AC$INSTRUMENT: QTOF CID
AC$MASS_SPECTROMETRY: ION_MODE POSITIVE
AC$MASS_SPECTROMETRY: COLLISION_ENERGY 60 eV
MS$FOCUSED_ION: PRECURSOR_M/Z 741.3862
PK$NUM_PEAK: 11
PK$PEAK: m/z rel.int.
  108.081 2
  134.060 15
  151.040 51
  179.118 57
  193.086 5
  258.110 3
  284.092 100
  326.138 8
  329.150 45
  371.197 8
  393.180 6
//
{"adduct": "[2M+H]+", "formula": "C21H26N2O4", "precursor_ion": "C42H53N4O8+", "groups": "amide, methoxy, benzene ring", "smiles": "CCNC(=O)c1ccc(C)c(NC(=O)c2ccc(OC)cc2OC(C)C)c1"}
